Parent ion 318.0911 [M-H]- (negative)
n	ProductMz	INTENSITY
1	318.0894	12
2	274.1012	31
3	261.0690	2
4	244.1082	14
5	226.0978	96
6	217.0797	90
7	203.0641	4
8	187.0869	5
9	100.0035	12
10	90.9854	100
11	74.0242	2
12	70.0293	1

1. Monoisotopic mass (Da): 319.0991
2. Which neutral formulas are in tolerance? C18H13F4N (-0.1 ppm), C10H24Cl2N3O2P (+0.2 ppm), C15H17N3O3S (-2.1 ppm); 29 CHNOPSFCl formulas within 5 ppm
3. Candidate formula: C15H17N3O3S
4. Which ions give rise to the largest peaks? 274.1012 C14H16N3OS-, 217.0797 C12H13N2S-, 203.0641 C11H11N2S-, 100.0035 C3H2NO3-
5. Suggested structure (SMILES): N#Cc1cc2c(nc1SCC(=O)NCC(=O)O)CCCCC2
6. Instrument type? Orbitrap ID-X
7. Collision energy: 20% (normalized)
